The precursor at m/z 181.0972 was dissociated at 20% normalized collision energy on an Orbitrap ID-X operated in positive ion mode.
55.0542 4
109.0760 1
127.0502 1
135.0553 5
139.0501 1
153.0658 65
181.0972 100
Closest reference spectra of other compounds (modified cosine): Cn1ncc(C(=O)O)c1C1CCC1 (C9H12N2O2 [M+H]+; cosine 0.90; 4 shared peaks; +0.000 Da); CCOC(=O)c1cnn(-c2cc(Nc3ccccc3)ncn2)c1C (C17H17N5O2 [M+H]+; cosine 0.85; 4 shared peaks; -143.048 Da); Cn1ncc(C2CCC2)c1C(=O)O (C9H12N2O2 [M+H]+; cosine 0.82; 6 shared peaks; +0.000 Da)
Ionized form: [M+H]+
Top-ranked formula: C9H12N2O2
Compound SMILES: Cn1cc(C(=O)O)c(C2CCC2)n1
